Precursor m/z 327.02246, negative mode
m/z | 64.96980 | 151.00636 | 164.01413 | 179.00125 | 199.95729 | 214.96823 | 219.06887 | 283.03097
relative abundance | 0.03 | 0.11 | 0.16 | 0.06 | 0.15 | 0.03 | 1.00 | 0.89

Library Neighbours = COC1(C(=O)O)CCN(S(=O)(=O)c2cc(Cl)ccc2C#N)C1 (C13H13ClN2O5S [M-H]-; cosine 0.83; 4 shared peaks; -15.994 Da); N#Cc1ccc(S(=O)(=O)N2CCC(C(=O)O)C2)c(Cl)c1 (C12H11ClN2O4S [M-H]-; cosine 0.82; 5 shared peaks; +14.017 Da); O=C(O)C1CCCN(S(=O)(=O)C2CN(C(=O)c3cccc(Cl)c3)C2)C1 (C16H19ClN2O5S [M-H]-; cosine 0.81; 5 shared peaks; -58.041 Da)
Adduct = [M-H]-
Candidate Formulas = C20H9O3P (+2.5 ppm), C12H13F4O2PS (-3.9 ppm), C13H13ClN2O4S (+3.9 ppm), C11H6F6N2O3 (+4.5 ppm); 58 CHNOPSFCl formulas within 5 ppm
Formula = C13H13ClN2O4S
Fragments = 283.03097 C12H12ClN2O2S-, 199.95729 C7H3ClNO2S-
Smiles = CC1CN(S(=O)(=O)c2ccc(C#N)c(Cl)c2)CC1C(=O)O
Instrument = Orbitrap ID-X
Collision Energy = NCE 30
